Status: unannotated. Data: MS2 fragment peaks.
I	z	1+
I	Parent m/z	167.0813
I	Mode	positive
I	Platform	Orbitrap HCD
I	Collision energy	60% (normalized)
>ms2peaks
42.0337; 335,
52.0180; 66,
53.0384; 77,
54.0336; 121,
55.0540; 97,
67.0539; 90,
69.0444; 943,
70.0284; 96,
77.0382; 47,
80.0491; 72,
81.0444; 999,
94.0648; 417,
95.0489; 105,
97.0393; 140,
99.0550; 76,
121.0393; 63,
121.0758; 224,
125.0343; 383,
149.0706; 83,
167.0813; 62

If [M+H]+ is correct, the neutral compound is 167.0813 - 1.0073 = 166.0740 Da.
Tolerance 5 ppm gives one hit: C8H10N2O2, mass error -1.2 ppm, RDBE 5.
Explaining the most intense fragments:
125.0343 C5H5N2O2+, loss of C3H6
121.0758 C7H9N2+, loss of formic acid (or H2O + CO) (CH2O2)
97.0393 C4H5N2O+, loss of C4H6O
81.0444 C4H5N2+, loss of C4H6O2
69.0444 C3H5N2+, loss of C5H6O2
Structure: O=C(O)c1cnn2c1CCCC2 (C8H10N2O2).
